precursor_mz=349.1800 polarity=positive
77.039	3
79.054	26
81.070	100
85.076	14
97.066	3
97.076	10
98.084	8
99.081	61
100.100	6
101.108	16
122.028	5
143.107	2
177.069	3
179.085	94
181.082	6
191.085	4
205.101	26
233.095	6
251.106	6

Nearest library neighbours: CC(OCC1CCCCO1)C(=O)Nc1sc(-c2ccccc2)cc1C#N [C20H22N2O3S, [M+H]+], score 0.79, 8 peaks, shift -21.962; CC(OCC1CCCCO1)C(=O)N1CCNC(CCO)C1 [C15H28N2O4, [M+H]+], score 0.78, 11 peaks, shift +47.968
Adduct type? [M+H]+
What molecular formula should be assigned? C15H28N2O5S
Q: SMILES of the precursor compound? C1CCCC(COC(C)C(=O)N2CCN(S(C)(=O)=O)C(C)C2)O1
Instrument: Bruker timsTOF Pro 2
Which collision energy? 40 eV
Collision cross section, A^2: 175.4
